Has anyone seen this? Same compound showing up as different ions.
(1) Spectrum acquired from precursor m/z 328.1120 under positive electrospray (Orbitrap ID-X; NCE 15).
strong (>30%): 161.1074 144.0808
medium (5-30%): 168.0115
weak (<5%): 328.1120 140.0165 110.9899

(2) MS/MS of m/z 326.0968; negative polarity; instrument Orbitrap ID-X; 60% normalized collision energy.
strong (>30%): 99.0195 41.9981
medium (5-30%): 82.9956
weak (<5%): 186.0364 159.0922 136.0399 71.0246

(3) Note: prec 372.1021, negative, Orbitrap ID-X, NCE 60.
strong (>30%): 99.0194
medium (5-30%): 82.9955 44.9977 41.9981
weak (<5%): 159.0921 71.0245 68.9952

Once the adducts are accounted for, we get 327.1047 from 328.1120 as [M+H]+, 327.1041 from 326.0968 as [M-H]-, 327.1039 from 372.1021 as [M+HCOO]-.
Formula: C17H17N3O2S
Fragments: from the [M+H]+ precursor, 168.0115 C7H6NO2S+; 161.1074 C10H13N2+; 144.0808 C10H10N+
Smiles: O=C(CNC(=O)c1cccs1)NCCc1c[nH]c2ccccc12
